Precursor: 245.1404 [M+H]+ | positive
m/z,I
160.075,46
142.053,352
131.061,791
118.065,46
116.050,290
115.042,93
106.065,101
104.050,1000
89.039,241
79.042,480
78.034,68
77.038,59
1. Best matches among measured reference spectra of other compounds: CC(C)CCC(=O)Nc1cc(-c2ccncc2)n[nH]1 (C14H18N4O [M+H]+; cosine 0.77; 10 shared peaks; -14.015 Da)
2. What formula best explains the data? C13H16N4O
3. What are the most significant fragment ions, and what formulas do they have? 79.042 C5H5N+, 78.034 C5H4N+
4. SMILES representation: CC(C)(C)C(=O)Nc1cc(-c2ccncc2)n[nH]1
5. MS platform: Bruker timsTOF Pro 2
6. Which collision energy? 60 eV
7. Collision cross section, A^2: 164.7
